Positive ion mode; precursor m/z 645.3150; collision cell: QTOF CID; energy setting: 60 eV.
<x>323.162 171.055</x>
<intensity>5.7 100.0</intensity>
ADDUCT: [2M+H]+
FORMULA: C17H18N6O
PRECURSOR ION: C34H37N12O2+
SMILES: c1cccc(C(=O)N2CCn3c(CC)nnc3C2)c1-n1cccn1
